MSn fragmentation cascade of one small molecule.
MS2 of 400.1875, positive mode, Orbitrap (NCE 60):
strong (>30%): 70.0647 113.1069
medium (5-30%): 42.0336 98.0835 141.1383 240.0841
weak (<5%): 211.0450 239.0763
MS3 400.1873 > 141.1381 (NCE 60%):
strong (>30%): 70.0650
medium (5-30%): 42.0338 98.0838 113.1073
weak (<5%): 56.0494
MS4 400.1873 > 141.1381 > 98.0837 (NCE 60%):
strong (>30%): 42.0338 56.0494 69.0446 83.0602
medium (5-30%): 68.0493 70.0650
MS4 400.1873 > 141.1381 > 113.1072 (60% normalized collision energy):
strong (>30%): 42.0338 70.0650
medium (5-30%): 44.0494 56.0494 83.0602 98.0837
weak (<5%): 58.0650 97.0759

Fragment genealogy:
C22H30N3S2+ -(C14H13NS2)-> C8H17N2+ -(C3H7)-> C5H10N2+
C22H30N3S2+ -(C14H13NS2)-> C8H17N2+ -(C2H4)-> C6H13N2+
State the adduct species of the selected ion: [M+H]+. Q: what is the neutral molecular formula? C22H29N3S2. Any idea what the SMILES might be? c12ccccc1Sc1ccc(SCC)cc1N2CCCN1CCN(C)CC1. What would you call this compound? thiethylperazine.
